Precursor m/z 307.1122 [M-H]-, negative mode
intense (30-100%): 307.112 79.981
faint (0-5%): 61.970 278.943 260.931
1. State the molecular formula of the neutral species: C15H20N2O3S
2. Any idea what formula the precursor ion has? C15H19N2O3S-
3. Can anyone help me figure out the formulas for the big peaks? 79.981 H2NO2S-; 61.970 NOS-
4. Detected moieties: amide; sulfonamide; benzene ring; pyrrolidine
5. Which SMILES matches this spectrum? Cc1cccc(C2(C(=O)N3CCC(S(N)(=O)=O)C3)CC2)c1
6. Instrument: Orbitrap ID-X
7. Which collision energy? NCE 20
